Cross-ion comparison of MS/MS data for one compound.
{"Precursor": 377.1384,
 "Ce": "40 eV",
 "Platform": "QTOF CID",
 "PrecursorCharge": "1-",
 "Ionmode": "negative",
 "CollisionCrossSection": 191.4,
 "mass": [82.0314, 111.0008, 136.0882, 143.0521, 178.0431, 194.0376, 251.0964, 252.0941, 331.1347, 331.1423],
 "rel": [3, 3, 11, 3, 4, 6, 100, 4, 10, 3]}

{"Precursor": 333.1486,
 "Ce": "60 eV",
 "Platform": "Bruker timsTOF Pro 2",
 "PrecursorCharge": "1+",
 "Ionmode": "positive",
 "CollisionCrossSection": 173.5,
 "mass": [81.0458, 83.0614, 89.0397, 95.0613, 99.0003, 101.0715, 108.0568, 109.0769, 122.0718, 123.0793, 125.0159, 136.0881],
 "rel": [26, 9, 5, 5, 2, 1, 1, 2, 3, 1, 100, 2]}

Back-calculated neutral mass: 332.1402 from 377.1384 as [M+HCOO]-, 332.1413 from 333.1486 as [M+H]+.
{"formula": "C17H21ClN4O", "fragments": "from the [M+HCOO]- precursor, 331.1347 C17H20ClN4O-; 251.0964 C13H16ClN2O-; 194.0376 C10H9ClNO-; 178.0431 C10H9ClN-; 136.0882 C7H10N3-", "smiles": "CCC(NC(=O)CN1CCn2cncc2C1)c1ccc(Cl)cc1"}
